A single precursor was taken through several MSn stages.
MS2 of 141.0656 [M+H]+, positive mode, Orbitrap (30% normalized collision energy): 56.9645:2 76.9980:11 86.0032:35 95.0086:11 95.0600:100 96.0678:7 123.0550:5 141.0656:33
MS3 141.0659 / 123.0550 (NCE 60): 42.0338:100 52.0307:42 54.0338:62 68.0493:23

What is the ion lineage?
C6H9N2O2+, minus H2O gives C6H7N2O+
Question: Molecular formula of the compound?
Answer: C6H8N2O2
Question: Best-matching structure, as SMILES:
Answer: Cn1nccc1CC(=O)O
